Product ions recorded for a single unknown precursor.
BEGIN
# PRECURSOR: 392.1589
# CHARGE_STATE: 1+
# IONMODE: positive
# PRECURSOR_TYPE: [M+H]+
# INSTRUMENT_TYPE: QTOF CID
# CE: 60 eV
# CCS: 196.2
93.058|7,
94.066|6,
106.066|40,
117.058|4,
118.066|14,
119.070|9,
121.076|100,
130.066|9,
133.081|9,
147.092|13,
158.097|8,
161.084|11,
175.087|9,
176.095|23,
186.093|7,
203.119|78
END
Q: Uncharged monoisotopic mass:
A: 391.1508
Q: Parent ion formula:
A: C20H21F3N3O2+
Q: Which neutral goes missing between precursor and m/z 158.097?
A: C9H9F3N2O2
Q: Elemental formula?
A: C20H20F3N3O2
Q: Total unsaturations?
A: 11
Q: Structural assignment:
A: CC(Nc1ccc(N2CCCC2=O)cc1)C(=O)Nc1ccccc1C(F)(F)F
